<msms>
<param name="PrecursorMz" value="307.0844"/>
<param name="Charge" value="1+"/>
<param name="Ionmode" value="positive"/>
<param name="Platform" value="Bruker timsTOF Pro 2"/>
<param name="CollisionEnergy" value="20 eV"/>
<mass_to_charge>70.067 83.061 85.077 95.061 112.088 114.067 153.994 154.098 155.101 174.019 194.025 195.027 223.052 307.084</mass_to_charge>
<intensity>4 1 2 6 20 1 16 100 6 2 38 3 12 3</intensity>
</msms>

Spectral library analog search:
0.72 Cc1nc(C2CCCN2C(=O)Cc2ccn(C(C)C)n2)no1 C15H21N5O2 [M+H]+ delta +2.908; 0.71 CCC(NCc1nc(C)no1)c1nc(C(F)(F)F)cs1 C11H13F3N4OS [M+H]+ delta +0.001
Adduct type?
[M+H]+
What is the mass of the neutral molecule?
306.0762
Composition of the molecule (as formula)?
C11H13F3N4OS
SMILES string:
o1nc(CNC(CC)c2nc(C(F)(F)F)cs2)nc1C
